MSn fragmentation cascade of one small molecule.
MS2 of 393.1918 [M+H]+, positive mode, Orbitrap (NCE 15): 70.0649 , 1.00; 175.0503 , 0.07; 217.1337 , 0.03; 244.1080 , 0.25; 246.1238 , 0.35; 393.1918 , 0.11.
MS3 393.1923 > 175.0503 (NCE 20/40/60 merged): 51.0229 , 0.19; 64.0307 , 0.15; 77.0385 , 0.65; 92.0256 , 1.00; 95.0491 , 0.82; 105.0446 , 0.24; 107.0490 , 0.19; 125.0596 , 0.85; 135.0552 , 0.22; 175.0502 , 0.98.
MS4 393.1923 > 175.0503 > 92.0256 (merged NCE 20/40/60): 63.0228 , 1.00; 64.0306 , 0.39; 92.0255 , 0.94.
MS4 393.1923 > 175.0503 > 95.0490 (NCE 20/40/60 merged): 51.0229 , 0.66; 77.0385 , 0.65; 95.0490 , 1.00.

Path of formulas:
C22H25N4O3+ -(C13H18N2O)-> C9H7N2O2+ -(C3H3N2O)-> C6H4O+
C22H25N4O3+ -(C13H18N2O)-> C9H7N2O2+ -(C3N2O)-> C6H7O+
Formula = C22H24N4O3
Smiles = COc1cccc(-c2noc(C3CCCN3C(=O)Nc3cc(C)cc(C)c3)n2)c1
